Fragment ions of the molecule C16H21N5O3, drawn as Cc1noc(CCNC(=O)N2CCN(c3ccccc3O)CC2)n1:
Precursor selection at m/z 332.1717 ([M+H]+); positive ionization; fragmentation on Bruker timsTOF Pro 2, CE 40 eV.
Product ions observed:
70.029 3
91.055 4
92.050 4
106.066 7
118.066 5
120.045 14
122.060 6
132.045 3
134.060 6
135.068 6
136.076 86
154.062 4
160.077 4
162.092 5
163.087 12
176.095 12
177.066 4
177.103 11
179.119 100
205.098 30
